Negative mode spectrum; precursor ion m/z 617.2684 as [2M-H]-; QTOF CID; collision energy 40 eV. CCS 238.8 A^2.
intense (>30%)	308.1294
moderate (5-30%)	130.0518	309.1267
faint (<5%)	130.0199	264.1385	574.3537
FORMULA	C16H20FNO4
GROUPS	carboxylic acid; amide; benzene ring; morpholine; aryl fluoride
SMILES	CC(CC(=O)N1CCOC(C(=O)O)C1)Cc1cccc(F)c1
